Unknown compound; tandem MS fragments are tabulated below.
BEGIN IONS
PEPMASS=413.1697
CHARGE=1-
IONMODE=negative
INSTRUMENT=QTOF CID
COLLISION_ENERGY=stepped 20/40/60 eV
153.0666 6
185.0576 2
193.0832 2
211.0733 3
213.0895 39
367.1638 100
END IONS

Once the [M+HCOO]- adduct is accounted for, M = 413.1697 - 44.9982 = 368.1715 Da.
Taking C19H23F3N2O2 from the 67 candidates at 10 ppm (+0.9 ppm error, RDBE 8).
What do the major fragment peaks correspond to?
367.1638 C19H22F3N2O2-, loss of formic acid from the adduct (CH2O2)
213.0895 C12H12F3-, loss of C8H12N2O4
211.0733 C12H10F3-, loss of C8H14N2O4
153.0666 C7H9N2O2-, loss of C13H15F3O2
Substructures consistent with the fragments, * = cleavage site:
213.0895 *C1(c2cccc(C(F)(F)F)c2)CCCC1
211.0733 *C1(c2cccc(C(F)(F)F)c2)CCCC1
153.0666 *C(=O)NCCNC(=O)C1CC1
Formula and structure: C19H23F3N2O2; O=C(NCCNC(=O)C1(c2cccc(C(F)(F)F)c2)CCCC1)C1CC1
